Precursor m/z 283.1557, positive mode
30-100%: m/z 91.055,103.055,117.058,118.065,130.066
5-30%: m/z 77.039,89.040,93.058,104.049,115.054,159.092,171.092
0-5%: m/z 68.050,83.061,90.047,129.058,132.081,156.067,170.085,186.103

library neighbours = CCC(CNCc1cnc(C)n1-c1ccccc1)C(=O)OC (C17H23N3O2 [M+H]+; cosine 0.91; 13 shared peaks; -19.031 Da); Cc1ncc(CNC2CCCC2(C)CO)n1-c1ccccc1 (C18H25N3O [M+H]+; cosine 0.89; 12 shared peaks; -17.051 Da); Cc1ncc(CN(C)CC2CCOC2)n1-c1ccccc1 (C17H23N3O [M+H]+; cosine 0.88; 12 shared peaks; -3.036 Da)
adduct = [M+H]+
neutral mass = 282.1481
candidate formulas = C16H18N4O (+1.3 ppm), C15H23ClN2O (-5.2 ppm), C11H18F4N4 (+5.9 ppm); 19 CHNOPSFCl formulas within 10 ppm
formula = C16H18N4O
smiles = Cc1nocc1CNCc1cnc(C)n1-c1ccccc1
instrument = Bruker timsTOF Pro 2
collision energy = 60 eV
ccs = 165.0
